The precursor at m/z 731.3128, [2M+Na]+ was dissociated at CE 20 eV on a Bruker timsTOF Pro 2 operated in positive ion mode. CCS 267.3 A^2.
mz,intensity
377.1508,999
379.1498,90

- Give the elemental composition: C17H26N2O4S
- Assigned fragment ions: 377.1508 C17H26N2NaO4S+
